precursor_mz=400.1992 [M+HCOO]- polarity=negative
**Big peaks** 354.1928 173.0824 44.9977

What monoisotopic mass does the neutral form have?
355.2008
Give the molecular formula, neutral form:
C19H25N5O2
Translate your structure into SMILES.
Cc1ccc(-c2nnn(CC(=O)NC3CCCC34CCOCC4)n2)cc1
Instrument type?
Orbitrap ID-X
CE:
NCE 20
